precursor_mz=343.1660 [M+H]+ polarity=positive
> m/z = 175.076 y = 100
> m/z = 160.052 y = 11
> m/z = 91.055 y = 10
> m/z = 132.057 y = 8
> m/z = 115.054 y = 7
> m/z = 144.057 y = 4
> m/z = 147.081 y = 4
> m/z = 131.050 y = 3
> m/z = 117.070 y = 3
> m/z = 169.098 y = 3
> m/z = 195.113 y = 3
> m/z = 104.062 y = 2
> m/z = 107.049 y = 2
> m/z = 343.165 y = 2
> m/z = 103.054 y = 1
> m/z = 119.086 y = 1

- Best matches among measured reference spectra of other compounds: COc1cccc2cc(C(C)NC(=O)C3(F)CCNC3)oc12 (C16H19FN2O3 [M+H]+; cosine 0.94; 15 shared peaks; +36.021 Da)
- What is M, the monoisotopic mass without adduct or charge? 342.1580
- Candidate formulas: C19H22N2O4 (+2.2 ppm), C16H32ClFS2 (-9.0 ppm), C15H24FN4O2P (-9.8 ppm); 56 CHNOPSFCl formulas within 10 ppm
- Proposed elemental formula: C19H22N2O4
- What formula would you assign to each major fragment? 175.076 C11H11O2+; 160.052 C10H8O2+; 147.081 C10H11O+; 144.057 C10H8O+; 132.057 C9H8O+; 131.050 C9H7O+; 115.054 C9H7+; 91.055 C7H7+
- Predicted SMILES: COc1cccc2cc(C(C)NC(=O)C3CC(=O)N(C4CC4)C3)oc12
- Name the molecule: 1-cyclopropyl-N-[1-(7-methoxy-1-benzofuran-2-yl)ethyl]-5-oxopyrrolidine-3-carboxamide
- Instrument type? Bruker timsTOF Pro 2
- Which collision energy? stepped 20/40/60 eV
- CCS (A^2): 174.0
